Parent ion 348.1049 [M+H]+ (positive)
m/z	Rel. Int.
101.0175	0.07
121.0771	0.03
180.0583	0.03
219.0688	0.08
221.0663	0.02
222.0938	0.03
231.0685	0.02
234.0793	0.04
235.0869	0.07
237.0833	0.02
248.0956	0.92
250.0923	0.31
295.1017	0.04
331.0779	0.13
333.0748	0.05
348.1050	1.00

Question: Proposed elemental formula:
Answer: C16H18ClN5S
Question: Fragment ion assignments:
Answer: 331.0779 C16H16ClN4S+, 295.1017 C16H15N4S+, 248.0956 C13H15ClN3+, 235.0869 C12H14ClN3+, 234.0793 C12H13ClN3+, 219.0688 C12H12ClN2+, 101.0175 C3H5N2S+
Question: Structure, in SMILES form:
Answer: n1nc(C)sc1CNc1cnn(-c2ccccc2Cl)c1C(C)C
Question: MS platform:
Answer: Bruker timsTOF Pro 2
Question: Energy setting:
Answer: 20 eV
Question: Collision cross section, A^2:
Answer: 181.2
